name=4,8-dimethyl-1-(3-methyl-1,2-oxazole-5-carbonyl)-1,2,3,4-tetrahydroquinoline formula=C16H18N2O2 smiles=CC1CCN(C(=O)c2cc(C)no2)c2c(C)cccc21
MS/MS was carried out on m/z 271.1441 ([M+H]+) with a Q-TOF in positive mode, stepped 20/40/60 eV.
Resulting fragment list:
(82.029; 43)[C4H4NO+] (91.055; 4)[C7H7+] (110.024; 37)[C5H4NO2+] (115.055; 5)[C9H7+]
(117.058; 6)[C8H7N+] (118.064; 3)[C8H8N+] (130.066; 7)[C9H8N+] (131.073; 6)[C9H9N+]
(132.080; 7)[C9H10N+] (142.065; 11)[C10H8N+] (144.081; 5)[C10H10N+] (145.089; 5)[C10H11N+]
(146.097; 10)[C10H12N+] (160.076; 10)[C10H10NO+] (160.112; 5)[C11H14N+] (161.119; 5)[C11H15N+]
(188.108; 4)[C12H14NO+] (229.097; 21)[C13H13N2O2+] (230.105; 5)[C13H14N2O2+] (271.145; 100)[C16H19N2O2+]
